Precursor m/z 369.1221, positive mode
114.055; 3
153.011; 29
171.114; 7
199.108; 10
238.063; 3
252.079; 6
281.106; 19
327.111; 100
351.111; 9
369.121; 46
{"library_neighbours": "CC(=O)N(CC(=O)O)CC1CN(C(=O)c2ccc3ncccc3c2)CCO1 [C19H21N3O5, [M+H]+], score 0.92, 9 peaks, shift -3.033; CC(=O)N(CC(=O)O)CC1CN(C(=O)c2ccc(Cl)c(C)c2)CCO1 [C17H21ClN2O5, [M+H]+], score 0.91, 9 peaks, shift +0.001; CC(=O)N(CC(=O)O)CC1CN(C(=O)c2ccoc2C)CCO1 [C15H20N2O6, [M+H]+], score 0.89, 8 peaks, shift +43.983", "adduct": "[M+H]+", "neutral_mass": "368.1139", "candidate_formulas": "C10H18ClF5N6O (-0.7 ppm), C17H21ClN2O5 (+2.5 ppm), C15H23ClF2N2O2S (+3.1 ppm), C8H20ClF3N8OS (+7.3 ppm); 117 CHNOPSFCl formulas within 10 ppm", "formula": "C17H21ClN2O5", "smiles": "c1ccc(C(=O)N2CCOC(CN(CC(=O)O)C(C)=O)C2)c(C)c1Cl", "name": "2-(N-{[4-(3-chloro-2-methylbenzoyl)morpholin-2-yl]methyl}acetamido)acetic acid", "instrument": "Bruker timsTOF Pro 2", "collision_energy": "20 eV", "ccs": "182.2"}
